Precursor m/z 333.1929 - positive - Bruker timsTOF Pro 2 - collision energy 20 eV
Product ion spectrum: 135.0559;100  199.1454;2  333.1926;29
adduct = [M+H]+
neutral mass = 332.1848
formula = C17H24N4O3
fragments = 135.0559 C7H7N2O+
smiles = c1(C(=O)N2CCC(C3CCC(C(N)=O)O3)CC2)ccc(NC)nc1
